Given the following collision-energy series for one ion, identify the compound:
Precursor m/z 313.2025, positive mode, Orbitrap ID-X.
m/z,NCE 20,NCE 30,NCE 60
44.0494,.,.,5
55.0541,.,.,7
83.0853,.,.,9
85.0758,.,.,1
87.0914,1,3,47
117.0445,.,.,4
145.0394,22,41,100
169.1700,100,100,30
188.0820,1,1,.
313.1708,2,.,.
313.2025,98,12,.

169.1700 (C10H21N2+) dominates at low energy and 145.0394 (C8H5N2O+) at high energy.
What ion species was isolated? [M+H]+
Can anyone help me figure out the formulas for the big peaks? 169.1700 C10H21N2+, 145.0394 C8H5N2O+, 87.0914 C4H11N2+
Which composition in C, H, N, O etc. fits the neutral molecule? C18H24N4O
Structure, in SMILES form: O=C(c1c[nH]c2ncccc12)N1CCN(C2CCCCC2)CC1
Can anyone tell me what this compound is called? 1-CYCLOHEXYL-4-{1H-PYRROLO[2,3-B]PYRIDINE-3-CARBONYL}PIPERAZINE
